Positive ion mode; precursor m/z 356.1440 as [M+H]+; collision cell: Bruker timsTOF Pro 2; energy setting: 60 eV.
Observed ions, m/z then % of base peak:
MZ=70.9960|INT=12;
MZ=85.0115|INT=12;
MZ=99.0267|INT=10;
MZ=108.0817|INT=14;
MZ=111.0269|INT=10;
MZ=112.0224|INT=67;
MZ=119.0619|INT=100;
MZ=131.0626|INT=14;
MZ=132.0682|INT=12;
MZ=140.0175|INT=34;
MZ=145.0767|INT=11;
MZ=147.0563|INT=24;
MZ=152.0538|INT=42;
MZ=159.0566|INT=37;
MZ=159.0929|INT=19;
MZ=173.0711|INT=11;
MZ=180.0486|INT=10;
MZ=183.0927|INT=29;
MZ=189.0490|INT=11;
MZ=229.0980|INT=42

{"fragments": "159.0929 C10H11N2+, 159.0566 C9H7N2O+, 152.0538 C8H10NS+, 147.0563 C8H7N2O+, 140.0175 C6H6NOS+, 132.0682 C8H8N2+, 119.0619 C7H7N2+, 112.0224 C5H6NS+", "formula": "C19H21N3O2S", "rdbe": "11", "groups": "amide; lactam; benzene ring; thiazole", "smiles": "Cc1nc(CC2CC2)sc1C(=O)N1CC(C)C(=O)Nc2ccccc21"}
